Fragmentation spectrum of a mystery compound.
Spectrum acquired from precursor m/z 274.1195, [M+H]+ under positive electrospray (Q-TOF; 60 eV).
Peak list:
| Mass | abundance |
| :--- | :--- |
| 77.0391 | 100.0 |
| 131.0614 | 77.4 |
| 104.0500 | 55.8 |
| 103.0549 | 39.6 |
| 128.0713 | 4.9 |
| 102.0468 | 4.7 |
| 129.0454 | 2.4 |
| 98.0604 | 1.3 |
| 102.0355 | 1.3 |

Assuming [M+H]+, subtracting the adduct gives 274.1195 - 1.0073 = 273.1122 Da for the neutral.
Mass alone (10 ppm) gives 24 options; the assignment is C14H15N3O3, error +3.2 ppm, RDBE 9.
Main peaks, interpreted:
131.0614 C8H7N2+, loss of C6H9NO3
128.0713 C6H10NO2+, loss of C8H6N2O
77.0391 C6H5+, loss of C8H11N3O3; phenyl
Candidate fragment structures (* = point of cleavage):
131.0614 *Cn1ncc2ccccc21
128.0713 *C(=O)C1CCN(C(*)=O)C1
What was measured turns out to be O=C(O)C1CCN(C(=O)Cn2ncc3ccccc32)C1, i.e. C14H15N3O3.
